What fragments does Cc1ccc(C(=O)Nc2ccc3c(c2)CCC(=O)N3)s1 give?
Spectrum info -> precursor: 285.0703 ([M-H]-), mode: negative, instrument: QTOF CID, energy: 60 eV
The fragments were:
strong (>30%): 97.0127 [C5H5S-]
medium (5-30%): 142.0300 [C9H4NO-] 157.0418 [C9H5N2O-] 159.0566 [C9H7N2O-] 185.0364 187.0507 [C10H7N2O2-]
weak (<5%): 169.0416 [C10H5N2O-] 172.0274 [C9H4N2O2-] 187.0571
